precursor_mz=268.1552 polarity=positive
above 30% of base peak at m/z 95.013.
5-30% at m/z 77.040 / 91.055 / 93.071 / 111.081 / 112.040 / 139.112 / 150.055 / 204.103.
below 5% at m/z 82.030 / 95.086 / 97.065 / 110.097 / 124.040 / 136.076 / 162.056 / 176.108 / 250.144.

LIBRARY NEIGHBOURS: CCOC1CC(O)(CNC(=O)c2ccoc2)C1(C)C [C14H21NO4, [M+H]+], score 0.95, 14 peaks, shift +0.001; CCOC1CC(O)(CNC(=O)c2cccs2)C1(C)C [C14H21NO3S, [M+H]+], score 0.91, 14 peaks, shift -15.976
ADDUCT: [M+H]+
NEUTRAL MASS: 267.1471
FORMULA: C14H21NO4
PRECURSOR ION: C14H22NO4+
SMILES: CCOC1CC(O)(CNC(=O)c2ccco2)C1(C)C
INSTRUMENT: Bruker timsTOF Pro 2
COLLISION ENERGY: stepped 20/40/60 eV
CCS: 159.8
